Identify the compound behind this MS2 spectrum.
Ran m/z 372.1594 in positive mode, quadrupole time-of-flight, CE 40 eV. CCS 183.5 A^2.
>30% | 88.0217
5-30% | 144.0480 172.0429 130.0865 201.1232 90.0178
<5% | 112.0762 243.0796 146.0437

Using [M+H]+, the arithmetic 372.1594 - 1.0073 gives 371.1521 Da for M.
77 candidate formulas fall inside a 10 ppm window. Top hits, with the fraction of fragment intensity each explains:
C13H26FN3O6S -1.4 ppm, 99%
C16H25N3O5S +1.7 ppm, 100%
C10H26N7O4PS +4.5 ppm, 100%
Tie-break: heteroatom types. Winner C16H25N3O5S (+1.7 ppm, RDBE 6); runner-up C10H26N7O4PS needs more element kinds.
Fragment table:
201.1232 C9H17N2O3+, loss of C7H9NO2S
172.0429 C7H10NO2S+, loss of C9H16N2O3
144.0480 C6H10NOS+, loss of C10H16N2O4
130.0865 C6H12NO2+, loss of C10H14N2O3S
88.0217 C3H6NS+, loss of C13H20N2O5
Cleaved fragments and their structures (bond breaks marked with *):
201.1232 *N(C)CC(=O)N1CCCC(C(=O)O)C1
172.0429 *C(=O)C1CSCN1C(=O)CC
144.0480 *C1CSCN1C(=O)CC
130.0865 *N1CCCC(C(=O)O)C1
We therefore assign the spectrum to O=C(CN(C)C(=O)C1CSCN1C(=O)CC)N1CCCC(C(=O)O)C1, a compound of formula C16H25N3O5S.
